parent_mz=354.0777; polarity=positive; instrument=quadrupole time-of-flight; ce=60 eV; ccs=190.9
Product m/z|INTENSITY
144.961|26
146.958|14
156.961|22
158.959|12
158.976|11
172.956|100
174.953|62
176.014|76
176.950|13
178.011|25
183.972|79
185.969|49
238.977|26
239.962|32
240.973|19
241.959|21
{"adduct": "[M+H]+", "formula": "C16H17Cl2N3O2", "name": "1-[5-(2,4-dichlorophenyl)-1,2-oxazole-3-carbonyl]-3,3-dimethylpiperazine", "smiles": "CC1(C)CN(C(=O)c2cc(-c3ccc(Cl)cc3Cl)on2)CCN1"}
